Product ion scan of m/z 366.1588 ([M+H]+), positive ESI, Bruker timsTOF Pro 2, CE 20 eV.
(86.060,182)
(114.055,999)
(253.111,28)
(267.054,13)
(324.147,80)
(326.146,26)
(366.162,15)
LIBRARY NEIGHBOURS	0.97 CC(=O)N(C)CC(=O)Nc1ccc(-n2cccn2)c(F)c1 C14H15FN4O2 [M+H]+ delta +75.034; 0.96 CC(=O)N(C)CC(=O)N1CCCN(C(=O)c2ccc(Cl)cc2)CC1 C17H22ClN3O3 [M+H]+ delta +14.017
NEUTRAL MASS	365.1506
FORMULA	C18H24ClN3O3
RDBE	8
NAME	2-chloro-N-cyclohexyl-5-[2-(N-methylacetamido)acetamido]benzamide
SMILES	CC(=O)N(C)CC(=O)Nc1ccc(Cl)c(C(=O)NC2CCCCC2)c1
